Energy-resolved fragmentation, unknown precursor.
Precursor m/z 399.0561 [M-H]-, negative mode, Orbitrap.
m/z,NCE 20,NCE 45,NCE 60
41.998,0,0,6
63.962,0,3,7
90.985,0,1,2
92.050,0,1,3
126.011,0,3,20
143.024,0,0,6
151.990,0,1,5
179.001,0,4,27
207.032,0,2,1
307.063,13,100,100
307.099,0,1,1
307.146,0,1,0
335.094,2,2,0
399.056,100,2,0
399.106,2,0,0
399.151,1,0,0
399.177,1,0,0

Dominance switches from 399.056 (C20H16ClN2O3S-) to 307.063 (C18H12ClN2O-) across the collision energy range.
Q: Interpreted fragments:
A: 307.063 C18H12ClN2O-; 179.001 C8H4ClN2O-; 126.011 C6H5ClN-
Q: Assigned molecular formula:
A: C20H17ClN2O3S
Q: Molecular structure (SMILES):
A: O=C(Nc1ccc(Cl)c(N2CCCS2(=O)=O)c1)c1cccc2ccccc12
